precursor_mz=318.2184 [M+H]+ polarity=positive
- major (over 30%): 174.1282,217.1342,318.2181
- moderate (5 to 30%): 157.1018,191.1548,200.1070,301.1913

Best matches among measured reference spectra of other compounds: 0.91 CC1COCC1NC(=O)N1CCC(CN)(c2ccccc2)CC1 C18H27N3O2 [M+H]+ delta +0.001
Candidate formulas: C18H27N3O2 (+2.5 ppm), C8H25F2N9O2 (+3.8 ppm), C11H24FN9O (+7.4 ppm); 12 CHNOPSFCl formulas within 10 ppm
Molecular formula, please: C18H27N3O2
Peak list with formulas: 301.1913 C18H25N2O2+, 217.1342 C13H17N2O+, 200.1070 C13H14NO+, 191.1548 C12H19N2+, 174.1282 C12H16N+
SMILES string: C1CCOCC1NC(=O)N1CCC(CN)(c2ccccc2)CC1
Annotated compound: 4-(aminomethyl)-N-[(3R)-oxan-3-yl]-4-phenylpiperidine-1-carboxamide
Instrument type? Bruker timsTOF Pro 2
CE: 20 eV
CCS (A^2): 178.3
